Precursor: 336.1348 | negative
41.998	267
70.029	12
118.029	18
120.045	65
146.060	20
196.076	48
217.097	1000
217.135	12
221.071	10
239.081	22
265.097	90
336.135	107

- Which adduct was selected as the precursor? [M-H]-
- Formula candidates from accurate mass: C16H23ClF3NO (+0.1 ppm), C11H20F5N3O3 (-1.2 ppm), C19H19N3O3 (-1.7 ppm), C11H21ClFN7O2 (-2.5 ppm), C12H24FN5OS2 (+4.3 ppm); 25 CHNOPSFCl formulas within 5 ppm
- Molecular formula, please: C19H19N3O3
- Ion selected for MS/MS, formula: C19H18N3O3-
- Telltale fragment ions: 41.998 = cyanate
- Which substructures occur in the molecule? amide; lactam; benzene ring
- Structure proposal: O=C1CCN(C(=O)c2ccc(C(=O)Nc3ccccc3)cc2)CCN1
- Instrument: Orbitrap ID-X
- Collision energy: NCE 45%
